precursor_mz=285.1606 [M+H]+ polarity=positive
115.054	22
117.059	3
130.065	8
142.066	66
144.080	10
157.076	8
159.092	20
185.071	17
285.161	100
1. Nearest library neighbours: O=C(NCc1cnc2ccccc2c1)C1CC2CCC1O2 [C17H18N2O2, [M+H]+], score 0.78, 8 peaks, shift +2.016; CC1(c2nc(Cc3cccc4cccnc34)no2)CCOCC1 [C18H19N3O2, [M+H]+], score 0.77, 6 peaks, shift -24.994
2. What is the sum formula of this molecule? C17H20N2O2
3. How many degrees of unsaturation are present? 9
4. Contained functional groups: amide, benzene ring, pyridine
5. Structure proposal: CCC1OCCC1C(=O)NCc1cnc2ccccc2c1
6. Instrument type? Bruker timsTOF Pro 2
7. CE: 20/40/60 eV combined
